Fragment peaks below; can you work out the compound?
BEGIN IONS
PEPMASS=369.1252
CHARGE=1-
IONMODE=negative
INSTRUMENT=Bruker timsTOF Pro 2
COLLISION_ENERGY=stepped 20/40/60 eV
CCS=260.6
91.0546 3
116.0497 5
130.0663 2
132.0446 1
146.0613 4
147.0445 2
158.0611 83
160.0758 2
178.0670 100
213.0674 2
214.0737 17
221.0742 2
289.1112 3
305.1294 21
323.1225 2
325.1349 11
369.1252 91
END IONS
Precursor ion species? [M-H]-
Formula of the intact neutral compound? C20H19FN2O4
Notes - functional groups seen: carboxylic acid, amide, lactam, benzene ring, aryl fluoride
Output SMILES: O=C(NC(Cc1ccccc1)C(=O)O)c1cc(N2CCCC2=O)ccc1F
